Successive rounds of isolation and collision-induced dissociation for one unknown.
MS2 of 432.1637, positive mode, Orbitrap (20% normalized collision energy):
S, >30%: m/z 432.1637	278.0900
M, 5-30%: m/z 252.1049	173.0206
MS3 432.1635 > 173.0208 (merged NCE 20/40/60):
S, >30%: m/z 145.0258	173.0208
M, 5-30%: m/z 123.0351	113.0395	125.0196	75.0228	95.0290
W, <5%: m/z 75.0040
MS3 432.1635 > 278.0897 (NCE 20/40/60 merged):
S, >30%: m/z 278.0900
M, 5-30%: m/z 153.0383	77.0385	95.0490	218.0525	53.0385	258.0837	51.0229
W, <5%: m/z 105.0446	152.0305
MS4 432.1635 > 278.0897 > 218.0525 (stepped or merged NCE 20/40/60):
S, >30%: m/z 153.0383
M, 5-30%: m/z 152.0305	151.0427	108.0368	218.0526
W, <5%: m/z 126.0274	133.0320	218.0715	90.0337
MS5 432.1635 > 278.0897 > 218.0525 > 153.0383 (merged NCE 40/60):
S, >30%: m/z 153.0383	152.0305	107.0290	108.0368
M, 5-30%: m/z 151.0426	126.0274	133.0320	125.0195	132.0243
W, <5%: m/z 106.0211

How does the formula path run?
C21H21F3N5O2+ -(C13H17N5O)-> C8H4F3O+
C21H21F3N5O2+ -(C7H10N2O2)-> C14H11F3N3+ -(C3H5F)-> C11H6F2N3+ -(C3HN2)-> C8H5F2N+
{"adduct": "[M+H]+", "formula": "C21H20F3N5O2", "smiles": "n1c(C2CC2)cc(NC(=O)c2ccccc2C(F)(F)F)n1-c1nc(=O)cc(C(C)C)[nH]1"}
